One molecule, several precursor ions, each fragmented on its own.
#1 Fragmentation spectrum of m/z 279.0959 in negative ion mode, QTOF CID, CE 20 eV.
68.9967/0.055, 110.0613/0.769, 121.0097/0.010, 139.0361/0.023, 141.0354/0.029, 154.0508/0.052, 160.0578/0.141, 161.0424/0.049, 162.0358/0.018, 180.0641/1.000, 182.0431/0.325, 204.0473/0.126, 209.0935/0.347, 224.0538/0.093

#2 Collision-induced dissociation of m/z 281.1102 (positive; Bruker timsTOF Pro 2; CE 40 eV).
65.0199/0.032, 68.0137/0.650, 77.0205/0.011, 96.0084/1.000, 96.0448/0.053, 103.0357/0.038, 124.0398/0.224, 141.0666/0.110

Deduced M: 280.1032 from 279.0959 as [M-H]-, 280.1029 from 281.1102 as [M+H]+.
What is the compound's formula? C11H15F3N2O3. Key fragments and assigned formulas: from the [M-H]- precursor, 209.0935 C10H13N2O3-; 182.0431 C6H7F3NO2-; 68.9967 CF3-. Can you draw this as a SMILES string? CCc1nocc1C(=O)NC(C)(C)C(O)C(F)(F)F. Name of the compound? 3-ethyl-N-(4,4,4-trifluoro-3-hydroxy-2-methylbutan-2-yl)-1,2-oxazole-4-carboxamide.
